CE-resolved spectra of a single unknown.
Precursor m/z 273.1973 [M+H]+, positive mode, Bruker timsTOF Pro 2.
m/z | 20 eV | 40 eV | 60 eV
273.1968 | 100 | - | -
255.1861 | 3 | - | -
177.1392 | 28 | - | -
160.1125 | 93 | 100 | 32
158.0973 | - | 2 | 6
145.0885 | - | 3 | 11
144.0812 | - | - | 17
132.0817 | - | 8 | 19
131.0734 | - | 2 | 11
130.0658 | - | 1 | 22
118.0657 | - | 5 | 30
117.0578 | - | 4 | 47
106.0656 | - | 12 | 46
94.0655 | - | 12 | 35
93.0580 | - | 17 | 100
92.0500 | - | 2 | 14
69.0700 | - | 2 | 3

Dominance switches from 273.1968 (C17H25N2O+) to 93.0580 (C6H7N+) across the collision energy range.
FRAGMENTS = 177.1392 C11H17N2+, 160.1125 C11H14N+, 145.0885 C10H11N+, 144.0812 C10H10N+, 132.0817 C9H10N+, 131.0734 C9H9N+, 130.0658 C9H8N+, 118.0657 C8H8N+
FORMULA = C17H24N2O
SMILES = O=C(NC(c1ccccn1)C1CCCC1)C1CCCC1
